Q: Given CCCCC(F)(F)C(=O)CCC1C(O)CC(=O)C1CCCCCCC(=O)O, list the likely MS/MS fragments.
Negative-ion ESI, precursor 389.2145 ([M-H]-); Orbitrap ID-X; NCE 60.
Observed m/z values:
41.003(8)
57.034(18)
59.013(15)
80.026(15)
81.034(11)
83.050(36)
95.050(17)
109.065(55)
113.097(32)
129.071(32)
135.081(12)
159.044(14)
161.096(20)
163.112(44)
165.128(14)
173.096(8)
177.128(9)
189.127(12)
202.099(31)
209.117(100)
